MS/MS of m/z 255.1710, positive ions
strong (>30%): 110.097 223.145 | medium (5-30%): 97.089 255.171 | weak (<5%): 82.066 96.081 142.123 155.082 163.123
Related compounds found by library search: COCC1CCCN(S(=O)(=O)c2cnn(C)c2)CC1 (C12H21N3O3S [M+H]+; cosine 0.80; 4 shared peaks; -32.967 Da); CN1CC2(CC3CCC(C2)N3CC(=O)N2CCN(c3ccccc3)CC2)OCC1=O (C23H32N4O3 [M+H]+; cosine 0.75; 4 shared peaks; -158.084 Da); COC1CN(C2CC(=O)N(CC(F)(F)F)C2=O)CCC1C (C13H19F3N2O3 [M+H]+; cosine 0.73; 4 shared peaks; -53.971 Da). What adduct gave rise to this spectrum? [M+H]+. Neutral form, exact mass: 254.1630. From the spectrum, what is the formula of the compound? C13H22N2O3. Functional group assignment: methoxy, tertiary amine, piperidine. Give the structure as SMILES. C1CN(Cc2cc(COC)on2)CC(C)(OC)C1. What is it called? 3-methoxy-1-{[5-(methoxymethyl)-1,2-oxazol-3-yl]methyl}-3-methylpiperidine. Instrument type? Bruker timsTOF Pro 2. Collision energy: 20 eV. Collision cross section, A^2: 161.3.
